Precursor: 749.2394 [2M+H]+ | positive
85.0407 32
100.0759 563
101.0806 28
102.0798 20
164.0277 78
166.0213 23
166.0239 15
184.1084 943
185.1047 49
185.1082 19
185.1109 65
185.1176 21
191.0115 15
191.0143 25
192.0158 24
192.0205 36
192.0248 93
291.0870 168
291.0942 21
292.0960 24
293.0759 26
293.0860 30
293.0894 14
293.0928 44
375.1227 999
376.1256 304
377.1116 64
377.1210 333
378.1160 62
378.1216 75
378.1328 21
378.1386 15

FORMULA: C18H19ClN4O3
SMILES: COC1CC(c2nnc(C)o2)N(C(=O)Cc2c[nH]c3cc(Cl)ccc23)C1
INSTRUMENT: Bruker timsTOF Pro 2
COLLISION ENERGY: 40 eV
CCS: 256.8
